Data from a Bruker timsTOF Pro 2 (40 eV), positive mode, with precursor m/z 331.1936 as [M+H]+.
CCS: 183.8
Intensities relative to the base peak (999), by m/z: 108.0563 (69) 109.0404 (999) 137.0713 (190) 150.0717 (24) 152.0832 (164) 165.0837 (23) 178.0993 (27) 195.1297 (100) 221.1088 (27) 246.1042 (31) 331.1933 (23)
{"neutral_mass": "330.1856", "fragments": "195.1297 C11H16FN2+; 152.0832 C7H10N3O+; 137.0713 C7H9N2O+; 109.0404 C5H5N2O+", "formula": "C18H23FN4O", "rdbe": "9", "groups": "amide, aniline nitrogen, benzene ring, piperazine, pyrazole, aryl fluoride", "smiles": "CCn1nc(C)cc1C(=O)N1CCN(c2cccc(F)c2)CC1C"}
